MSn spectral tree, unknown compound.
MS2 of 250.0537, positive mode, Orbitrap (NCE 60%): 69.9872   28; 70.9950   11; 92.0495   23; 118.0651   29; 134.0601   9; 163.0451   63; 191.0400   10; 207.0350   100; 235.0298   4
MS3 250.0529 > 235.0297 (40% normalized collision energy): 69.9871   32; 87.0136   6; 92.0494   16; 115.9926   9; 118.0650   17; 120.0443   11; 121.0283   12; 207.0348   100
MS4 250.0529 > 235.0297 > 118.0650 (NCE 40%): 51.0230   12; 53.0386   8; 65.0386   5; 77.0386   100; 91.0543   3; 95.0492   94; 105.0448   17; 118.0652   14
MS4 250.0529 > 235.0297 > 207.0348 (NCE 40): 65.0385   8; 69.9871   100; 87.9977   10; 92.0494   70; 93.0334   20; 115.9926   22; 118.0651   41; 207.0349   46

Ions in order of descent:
C12H12NO3S+ -(CH3)-> C11H9NO3S+ -(CO)-> C10H9NO2S+
Adduct: [M+H]+. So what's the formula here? C12H11NO3S. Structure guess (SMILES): COc1cccc(-c2nc(C)c(C(=O)O)s2)c1.
